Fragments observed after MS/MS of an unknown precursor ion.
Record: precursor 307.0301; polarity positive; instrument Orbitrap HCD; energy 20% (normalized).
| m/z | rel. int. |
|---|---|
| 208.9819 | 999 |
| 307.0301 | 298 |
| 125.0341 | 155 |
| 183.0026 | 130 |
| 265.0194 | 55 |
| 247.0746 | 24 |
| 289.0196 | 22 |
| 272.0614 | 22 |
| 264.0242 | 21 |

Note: [M+H]+ assumed; M = 307.0301 - 1.0073 = 306.0228 Da.
Mass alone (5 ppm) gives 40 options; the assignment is C14H11ClN2O2S, error -0.5 ppm, RDBE 10.
The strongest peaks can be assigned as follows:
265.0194 C12H10ClN2OS+, loss of C2H2O
208.9819 C10H6ClOS+, loss of C4H6N2O
183.0026 C9H8ClS+, loss of C5H4N2O2
125.0341 C5H5N2O2+, loss of C9H7ClS
Suggested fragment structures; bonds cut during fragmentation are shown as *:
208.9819 *C(=O)c1sc2cc(C)ccc2c1Cl
183.0026 *c1sc2cc(C)ccc2c1Cl
125.0341 *C(=O)Nc1cc(C)on1
The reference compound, Cc1ccc2c(Cl)c(C(=O)Nc3cc(C)on3)sc2c1, has the formula C14H11ClN2O2S.
